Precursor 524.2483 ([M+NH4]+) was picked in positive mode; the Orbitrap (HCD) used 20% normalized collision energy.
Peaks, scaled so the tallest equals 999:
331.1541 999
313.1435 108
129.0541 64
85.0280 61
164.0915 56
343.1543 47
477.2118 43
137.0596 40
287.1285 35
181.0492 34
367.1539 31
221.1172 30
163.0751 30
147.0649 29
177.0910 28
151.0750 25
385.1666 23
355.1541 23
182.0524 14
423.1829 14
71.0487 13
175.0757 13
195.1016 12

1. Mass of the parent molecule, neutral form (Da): 506.2152
2. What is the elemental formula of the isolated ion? C26H38NO10+
3. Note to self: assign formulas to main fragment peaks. 477.2118 C25H33O9+; 343.1543 C20H23O5+; 331.1541 C19H23O5+; 313.1435 C19H21O4+; 287.1285 C17H19O4+; 137.0596 C8H9O2+; 129.0541 C6H9O3+; 85.0280 C4H5O2+
4. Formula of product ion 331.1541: C19H23O5+
5. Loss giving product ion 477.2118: CH5NO
6. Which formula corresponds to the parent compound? C26H34O10
7. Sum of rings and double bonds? 10
8. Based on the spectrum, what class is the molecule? 2-arylbenzofuran flavonoids
9. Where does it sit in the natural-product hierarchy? Shikimates and Phenylpropanoids / Lignans / Neolignans
10. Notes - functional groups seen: alcohol, methoxy, glycoside, benzene ring
11. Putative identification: Icariside E4
12. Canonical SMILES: COc1cc(C2Oc3c(OC)cc(CCCO)cc3C2CO)ccc1OC1OC(C)C(O)C(O)C1O
13. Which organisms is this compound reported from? Acer truncatum, Acer saccharum
